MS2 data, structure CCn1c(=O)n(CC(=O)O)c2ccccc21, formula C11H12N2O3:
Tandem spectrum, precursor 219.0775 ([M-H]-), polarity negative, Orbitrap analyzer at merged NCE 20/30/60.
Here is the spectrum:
# dominant (30-100%)
117.045 [C7H5N2-], 147.056 [C8H7N2O-], 219.077 [C11H11N2O3-]
# intermediate (5-30%)
92.050, 130.053 [C8H6N2-], 133.040 [C7H5N2O-], 161.072 [C9H9N2O-], 175.087 [C10H11N2O-]
# minor (0-5%)
41.998 [CNO-], 120.082, 145.077 [C9H9N2-]
